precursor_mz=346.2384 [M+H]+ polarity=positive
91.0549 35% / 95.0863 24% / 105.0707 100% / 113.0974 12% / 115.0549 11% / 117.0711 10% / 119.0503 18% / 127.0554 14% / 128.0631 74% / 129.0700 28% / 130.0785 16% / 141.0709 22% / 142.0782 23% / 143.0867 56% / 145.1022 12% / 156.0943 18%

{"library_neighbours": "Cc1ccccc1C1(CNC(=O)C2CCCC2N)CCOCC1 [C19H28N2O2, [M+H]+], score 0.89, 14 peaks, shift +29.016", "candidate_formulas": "C14H31N7OS (+0.1 ppm), C21H31NO3 (+2.1 ppm), C11H29F2N7O3 (+3.3 ppm), C15H32N5O2P (+5.1 ppm), C16H31F4NO2 (+5.9 ppm); 14 CHNOPSFCl formulas within 10 ppm", "formula": "C21H31NO3", "smiles": "CCC1OCCCC1C(=O)NCC1(c2ccccc2C)CCOCC1", "instrument": "Bruker timsTOF Pro 2", "collision_energy": "60 eV", "ccs": "184.1"}
